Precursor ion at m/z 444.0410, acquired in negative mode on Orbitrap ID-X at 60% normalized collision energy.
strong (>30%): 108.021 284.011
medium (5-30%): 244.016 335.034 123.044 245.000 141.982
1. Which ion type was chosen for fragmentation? [M+Cl]-
2. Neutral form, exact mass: 409.0717
3. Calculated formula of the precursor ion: C22H16Cl2NO5-
4. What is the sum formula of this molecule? C22H16ClNO5
5. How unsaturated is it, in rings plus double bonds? 15
6. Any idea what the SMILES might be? COc1ccc(OCC(=O)Nc2ccc3c(=O)c4cccc(Cl)c4oc3c2)cc1
